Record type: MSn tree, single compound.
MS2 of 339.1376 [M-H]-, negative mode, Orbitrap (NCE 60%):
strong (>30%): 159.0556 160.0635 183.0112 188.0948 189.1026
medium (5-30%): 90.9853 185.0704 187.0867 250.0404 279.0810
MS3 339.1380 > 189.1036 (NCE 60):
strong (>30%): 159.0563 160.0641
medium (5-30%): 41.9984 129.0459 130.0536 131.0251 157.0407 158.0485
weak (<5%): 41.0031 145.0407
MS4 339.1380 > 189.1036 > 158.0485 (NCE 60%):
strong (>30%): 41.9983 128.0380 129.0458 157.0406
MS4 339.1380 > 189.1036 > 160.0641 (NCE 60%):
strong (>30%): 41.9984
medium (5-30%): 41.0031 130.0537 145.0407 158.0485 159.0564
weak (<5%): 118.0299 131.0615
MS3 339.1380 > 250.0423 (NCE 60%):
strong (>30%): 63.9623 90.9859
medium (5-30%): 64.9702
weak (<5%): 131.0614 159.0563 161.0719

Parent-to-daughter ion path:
C16H23N2O4S- -(C5H10O3S)-> C11H13N2O- -(C2H7)-> C9H6N2O-
C16H23N2O4S- -(C5H10O3S)-> C11H13N2O- -(C2H5)-> C9H8N2O-
C16H23N2O4S- -(C5H13O)-> C11H10N2O3S-
What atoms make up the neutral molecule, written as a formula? C16H24N2O4S
Tentative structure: CCN1C(=O)CCc2cc(NS(=O)(=O)CCOC(C)C)ccc21
